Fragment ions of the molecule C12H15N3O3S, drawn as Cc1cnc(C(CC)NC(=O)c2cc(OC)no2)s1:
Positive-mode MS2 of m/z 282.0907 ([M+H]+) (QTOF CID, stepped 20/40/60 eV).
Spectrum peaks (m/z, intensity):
[140.054:100];
[112.022:14];
[73.011:10];
[142.050:5];
[282.091:3]
